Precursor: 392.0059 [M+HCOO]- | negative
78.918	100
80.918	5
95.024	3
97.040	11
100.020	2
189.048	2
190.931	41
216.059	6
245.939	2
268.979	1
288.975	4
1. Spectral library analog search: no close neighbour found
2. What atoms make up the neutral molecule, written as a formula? C12H12BrF2N3O2
3. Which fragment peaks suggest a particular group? 78.918 = bromide
4. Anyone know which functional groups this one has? amide, urea, benzene ring, aryl fluoride, aryl bromide
5. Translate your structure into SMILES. O=C(c1cc(F)cc(Br)c1F)N1CC(NC(=O)NC)C1
6. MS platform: Bruker timsTOF Pro 2
7. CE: 40 eV
8. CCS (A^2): 178.5
